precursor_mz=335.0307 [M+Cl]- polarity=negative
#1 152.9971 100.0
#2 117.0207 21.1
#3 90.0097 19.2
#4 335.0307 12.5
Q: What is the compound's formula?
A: C11H13ClN4O4
Q: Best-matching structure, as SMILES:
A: C1(n2cnc3c(Cl)ncnc32)OC(CO)C(O)C1(C)O
Q: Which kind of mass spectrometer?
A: Orbitrap ID-X, MSn scans merged into one pseudo-MS2
Q: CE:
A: NCE 20/30/40/60 merged
